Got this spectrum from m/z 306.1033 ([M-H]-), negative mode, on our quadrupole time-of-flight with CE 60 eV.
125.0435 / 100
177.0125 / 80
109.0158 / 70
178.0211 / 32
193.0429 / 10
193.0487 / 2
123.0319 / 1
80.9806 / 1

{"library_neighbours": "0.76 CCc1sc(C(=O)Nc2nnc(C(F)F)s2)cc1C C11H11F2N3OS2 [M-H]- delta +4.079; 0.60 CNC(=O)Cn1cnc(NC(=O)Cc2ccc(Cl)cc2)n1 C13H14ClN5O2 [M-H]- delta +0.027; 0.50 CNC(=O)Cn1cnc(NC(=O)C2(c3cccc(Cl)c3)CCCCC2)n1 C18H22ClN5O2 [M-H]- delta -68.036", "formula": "C13H17N5O2S", "fragments": "125.0435 C7H9S-; 109.0158 C3HN4O-", "smiles": "CNC(=O)Cn1cnc(NC(=O)c2ccc(C(C)C)s2)n1"}
